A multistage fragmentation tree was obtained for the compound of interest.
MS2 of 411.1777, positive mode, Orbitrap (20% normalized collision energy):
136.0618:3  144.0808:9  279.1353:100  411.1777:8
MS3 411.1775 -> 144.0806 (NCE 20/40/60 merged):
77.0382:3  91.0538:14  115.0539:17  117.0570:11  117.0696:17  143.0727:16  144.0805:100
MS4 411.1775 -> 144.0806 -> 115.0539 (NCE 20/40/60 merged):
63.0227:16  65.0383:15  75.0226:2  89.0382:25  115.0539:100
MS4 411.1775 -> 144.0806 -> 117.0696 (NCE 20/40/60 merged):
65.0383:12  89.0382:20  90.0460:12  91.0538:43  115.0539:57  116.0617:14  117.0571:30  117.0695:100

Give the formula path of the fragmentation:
C20H23N6O4+ -(C10H13N5O4)-> C10H10N+ -(CH3N)-> C9H7+
C20H23N6O4+ -(C10H13N5O4)-> C10H10N+ -(CHN)-> C9H9+
{"adduct": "[M+H]+", "formula": "C20H22N6O4", "smiles": "n1(C2OC(CO)C(O)C2O)cnc2c(NCCc3c[nH]c4ccccc34)ncnc21", "name": "A2AR-agonist-1"}
